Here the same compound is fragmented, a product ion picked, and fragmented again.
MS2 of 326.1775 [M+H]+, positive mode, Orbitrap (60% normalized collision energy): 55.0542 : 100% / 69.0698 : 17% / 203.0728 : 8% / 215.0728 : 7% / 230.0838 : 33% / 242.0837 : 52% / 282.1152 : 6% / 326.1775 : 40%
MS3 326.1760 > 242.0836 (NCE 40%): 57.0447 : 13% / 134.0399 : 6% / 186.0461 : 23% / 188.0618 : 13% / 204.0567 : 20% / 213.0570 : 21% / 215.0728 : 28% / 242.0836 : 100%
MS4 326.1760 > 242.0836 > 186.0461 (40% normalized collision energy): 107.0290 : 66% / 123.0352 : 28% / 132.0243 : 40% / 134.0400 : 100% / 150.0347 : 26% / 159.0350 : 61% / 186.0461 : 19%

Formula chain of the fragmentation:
C18H21FN5+ -(C6H12)-> C12H9FN5+ -(C2H4N2)-> C10H5FN3+
1. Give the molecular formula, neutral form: C18H20FN5
2. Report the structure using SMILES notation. CC1CC(C)CN(c2ncnc3c2cnn3-c2ccc(F)cc2)C1
